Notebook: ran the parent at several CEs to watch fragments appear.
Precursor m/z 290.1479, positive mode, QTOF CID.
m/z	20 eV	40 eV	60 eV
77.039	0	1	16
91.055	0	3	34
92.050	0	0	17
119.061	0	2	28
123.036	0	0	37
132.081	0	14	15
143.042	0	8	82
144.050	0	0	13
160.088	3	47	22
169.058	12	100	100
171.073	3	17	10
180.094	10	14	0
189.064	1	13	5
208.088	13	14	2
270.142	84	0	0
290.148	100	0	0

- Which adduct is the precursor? [M+H]+
- List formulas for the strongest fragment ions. 270.142 C13H18F2N3O+, 208.088 C10H11FN3O+, 189.064 C8H8F3N2+, 171.073 C8H9F2N2+, 143.042 C6H5F2N2+, 123.036 C6H4FN2+, 119.061 C7H7N2+, 92.050 C6H6N+
- Molecular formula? C13H18F3N3O
- Give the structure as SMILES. N(C)(C(=O)C1CCc2[nH]nc(C(F)(F)F)c2C1)C(C)C
